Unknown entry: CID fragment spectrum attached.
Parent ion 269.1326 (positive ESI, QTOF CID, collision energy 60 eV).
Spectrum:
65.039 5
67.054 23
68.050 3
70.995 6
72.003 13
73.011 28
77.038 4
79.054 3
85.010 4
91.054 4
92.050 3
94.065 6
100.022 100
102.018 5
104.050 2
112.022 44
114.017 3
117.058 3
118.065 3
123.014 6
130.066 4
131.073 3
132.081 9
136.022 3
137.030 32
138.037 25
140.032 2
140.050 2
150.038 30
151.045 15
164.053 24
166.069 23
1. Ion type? [M+H]+
2. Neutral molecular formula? C13H20N2O2S
3. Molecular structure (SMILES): CCOCC(=O)NC1(c2nc(C)cs2)CCCC1
